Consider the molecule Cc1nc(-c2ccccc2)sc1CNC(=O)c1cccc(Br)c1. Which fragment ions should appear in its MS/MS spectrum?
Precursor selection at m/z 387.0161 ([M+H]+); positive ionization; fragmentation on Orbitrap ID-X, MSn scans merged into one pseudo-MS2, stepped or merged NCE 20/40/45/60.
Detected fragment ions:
{"m_z": [41.0386, 44.9793, 51.0229, 58.9949, 73.0106, 75.0228, 76.0306, 77.0385, 85.0106, 95.0491, 104.0494, 121.0106, 172.9598, 176.0529, 182.9441, 182.9553, 188.0529, 189.0607, 387.0158], "RelativeIntensity": [32, 358, 32, 27, 30, 27, 57, 58, 425, 33, 82, 256, 38, 125, 129, 56, 873, 26, 999]}
